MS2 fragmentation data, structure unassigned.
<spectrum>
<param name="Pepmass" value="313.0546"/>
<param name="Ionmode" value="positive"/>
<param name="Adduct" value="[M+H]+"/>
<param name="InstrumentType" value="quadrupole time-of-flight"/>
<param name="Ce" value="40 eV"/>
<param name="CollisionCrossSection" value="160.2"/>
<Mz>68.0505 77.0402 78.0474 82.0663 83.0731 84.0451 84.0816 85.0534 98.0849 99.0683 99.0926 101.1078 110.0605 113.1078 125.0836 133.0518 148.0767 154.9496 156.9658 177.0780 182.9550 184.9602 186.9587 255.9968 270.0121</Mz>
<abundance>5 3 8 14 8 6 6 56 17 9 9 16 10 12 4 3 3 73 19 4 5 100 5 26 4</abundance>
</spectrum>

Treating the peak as [M+H]+ leaves a neutral of 313.0546 - 1.0073 = 312.0473 Da.
The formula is C13H17BrN2O2 (-0.1 ppm, RDBE 6).
MS2 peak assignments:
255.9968 C10H11BrNO2+, loss of C3H7N
184.9602 C7H6BrO+, loss of C6H12N2O
156.9658 C6H6Br+, loss of C7H12N2O2
154.9496 C6H4Br+, loss of C7H14N2O2
113.1078 C6H13N2+, loss of C7H5BrO2
101.1078 C5H13N2+, loss of C8H5BrO2
98.0849 C5H10N2+, loss of C8H8BrO2
85.0534 C4H7NO+, loss of C9H11BrNO
82.0663 C5H8N+, loss of C8H10BrNO2
Hence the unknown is CC1CNCCN1C(=O)COc1cccc(Br)c1, corresponding to C13H17BrN2O2.
